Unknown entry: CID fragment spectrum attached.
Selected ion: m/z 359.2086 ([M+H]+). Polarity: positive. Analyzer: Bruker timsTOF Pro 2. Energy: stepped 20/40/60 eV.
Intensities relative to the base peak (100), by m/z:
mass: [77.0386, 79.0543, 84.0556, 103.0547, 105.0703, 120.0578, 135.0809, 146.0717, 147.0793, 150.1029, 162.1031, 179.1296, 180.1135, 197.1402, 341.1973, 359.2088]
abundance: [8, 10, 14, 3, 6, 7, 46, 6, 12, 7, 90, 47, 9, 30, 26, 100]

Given [M+H]+, one obtains M = 359.2086 - 1.0073 = 358.2013 Da.
For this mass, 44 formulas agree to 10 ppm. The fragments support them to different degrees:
C12H26N10OS +0.4 ppm, 100%
C16H27FN4O4 -0.9 ppm, 98%
C19H26N4O3 +2.3 ppm, 100%
C13H27N8O2P +5.2 ppm, 100%
C12H23FN10O2 +6.6 ppm, 100%
Equal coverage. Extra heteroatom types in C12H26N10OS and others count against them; C19H26N4O3 stands (+2.3 ppm, RDBE 9).
Fragment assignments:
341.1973 C19H25N4O2+, loss of water (H2O)
197.1402 C9H17N4O+, loss of C10H10O2
179.1296 C9H15N4+, loss of C10H12O3
162.1031 C9H12N3+, loss of C10H15NO3
135.0809 C9H11O+, loss of C10H16N4O2
Which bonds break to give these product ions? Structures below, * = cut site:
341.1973 *C1CC(c2nncn2C)CC1CNC(=O)Cc1ccc(C)c(OC)c1
197.1402 *NCC1CC(c2nncn2C)CC1O
179.1296 *NCC1CC(c2nncn2C)CC1*
162.1031 *CC1CC(c2nncn2C)CC1*
The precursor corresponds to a C19H26N4O3 species with structure C1C(c2nncn2C)CC(O)C1CNC(=O)Cc1ccc(C)c(OC)c1.
